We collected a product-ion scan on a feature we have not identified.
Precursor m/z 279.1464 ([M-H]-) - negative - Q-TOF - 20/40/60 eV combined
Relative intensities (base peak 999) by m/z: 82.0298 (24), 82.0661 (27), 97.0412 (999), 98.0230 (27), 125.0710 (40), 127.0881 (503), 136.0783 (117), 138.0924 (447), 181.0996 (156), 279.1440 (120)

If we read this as [M-H]-, the neutral should be 279.1464 + 1.0073 = 280.1537 Da.
Within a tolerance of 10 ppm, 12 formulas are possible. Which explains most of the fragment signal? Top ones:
C13H20N4O3 +0.5 ppm, 100%
C8H21ClN8O +3.5 ppm, 94%
C10H21FN4O4 -3.6 ppm, 100%
C11H19F3N4O +9.2 ppm, 93%
Fragment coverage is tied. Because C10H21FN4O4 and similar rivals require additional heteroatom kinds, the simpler C13H20N4O3 is chosen (+0.5 ppm; RDBE 6).
Fragment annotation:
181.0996 C9H13N2O2-, loss of C4H6N2O
138.0924 C8H12NO-, loss of C5H7N3O2
136.0783 C8H10NO-, loss of C5H9N3O2
127.0881 C6H11N2O-, loss of C7H8N2O2
125.0710 C6H9N2O-, loss of C7H10N2O2
97.0412 C4H5N2O-, loss of C9H14N2O2
Record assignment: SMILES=Cc1cc(NC(=O)CCN2CCCCC2C(N)=O)no1; formula=C13H20N4O3
